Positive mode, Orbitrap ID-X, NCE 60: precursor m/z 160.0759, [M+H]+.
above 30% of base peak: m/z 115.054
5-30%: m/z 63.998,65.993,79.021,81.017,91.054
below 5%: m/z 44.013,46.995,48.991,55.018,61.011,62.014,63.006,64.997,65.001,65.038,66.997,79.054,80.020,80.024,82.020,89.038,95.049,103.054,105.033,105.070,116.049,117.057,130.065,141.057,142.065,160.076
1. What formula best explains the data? C10H9NO
2. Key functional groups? ketone, benzene ring
3. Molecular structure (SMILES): NC=C1Cc2ccccc2C1=O
4. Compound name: Drinidene
